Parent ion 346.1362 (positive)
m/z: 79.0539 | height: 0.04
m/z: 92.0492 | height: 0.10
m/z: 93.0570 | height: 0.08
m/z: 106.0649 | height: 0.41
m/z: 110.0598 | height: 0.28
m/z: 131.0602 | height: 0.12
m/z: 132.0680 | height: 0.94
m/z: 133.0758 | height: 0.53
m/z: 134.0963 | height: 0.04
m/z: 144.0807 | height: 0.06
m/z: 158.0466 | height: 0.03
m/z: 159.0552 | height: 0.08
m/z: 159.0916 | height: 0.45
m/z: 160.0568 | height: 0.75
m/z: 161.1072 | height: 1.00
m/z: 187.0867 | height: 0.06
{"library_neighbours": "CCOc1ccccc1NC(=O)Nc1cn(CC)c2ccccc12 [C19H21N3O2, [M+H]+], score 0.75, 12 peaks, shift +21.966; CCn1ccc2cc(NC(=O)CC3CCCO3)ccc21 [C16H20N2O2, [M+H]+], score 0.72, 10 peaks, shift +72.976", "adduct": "[M+H]+", "neutral_mass": "345.1289", "formula": "C18H17F2N3O2", "fragments": "161.1072 C10H13N2+; 160.0568 C7H8F2NO+; 132.0680 C8H8N2+", "smiles": "CCn1cc(NC(=O)Nc2ccc(OC(F)F)cc2)c2ccccc21", "instrument": "Orbitrap ID-X", "collision_energy": "NCE 60"}
